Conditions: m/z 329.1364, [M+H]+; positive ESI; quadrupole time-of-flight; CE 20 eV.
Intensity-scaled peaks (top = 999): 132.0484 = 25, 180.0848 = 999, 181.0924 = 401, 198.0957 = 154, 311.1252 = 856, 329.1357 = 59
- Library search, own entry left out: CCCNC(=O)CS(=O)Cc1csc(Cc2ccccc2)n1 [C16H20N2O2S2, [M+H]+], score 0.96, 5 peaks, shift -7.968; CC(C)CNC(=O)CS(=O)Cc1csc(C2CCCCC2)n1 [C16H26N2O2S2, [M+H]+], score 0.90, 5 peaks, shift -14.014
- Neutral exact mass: 328.1279
- Formula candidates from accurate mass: C15H24N2O2S2 (+3.7 ppm), C14H26ClFO3S (+4.9 ppm), C20H18F2O2 (+5.0 ppm); 58 CHNOPSFCl formulas within 10 ppm
- So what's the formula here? C15H24N2O2S2
- Inferred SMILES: n1c(CS(=O)CC(=O)NCCC)csc1C1CCCCC1
